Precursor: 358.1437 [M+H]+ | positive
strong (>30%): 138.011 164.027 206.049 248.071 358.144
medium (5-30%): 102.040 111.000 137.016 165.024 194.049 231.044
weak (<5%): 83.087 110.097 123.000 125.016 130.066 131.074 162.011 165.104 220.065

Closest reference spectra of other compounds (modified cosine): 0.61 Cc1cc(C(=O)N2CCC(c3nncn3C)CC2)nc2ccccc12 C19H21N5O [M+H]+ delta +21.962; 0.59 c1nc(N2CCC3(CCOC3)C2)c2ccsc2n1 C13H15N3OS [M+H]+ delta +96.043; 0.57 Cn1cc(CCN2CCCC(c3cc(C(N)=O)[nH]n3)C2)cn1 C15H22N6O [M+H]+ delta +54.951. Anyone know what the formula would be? C18H20ClN5O. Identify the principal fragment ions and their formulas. 248.071 C11H11ClN5+; 206.049 C10H9ClN3+; 194.049 C9H9ClN3+; 111.000 C6H4Cl+; 83.087 C6H11+. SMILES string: Cc1c(-c2ccc(Cl)cc2)nnn1Cc1noc(C2CCCCC2)n1. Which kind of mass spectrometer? Bruker timsTOF Pro 2. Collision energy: stepped 20/40/60 eV. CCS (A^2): 190.3.
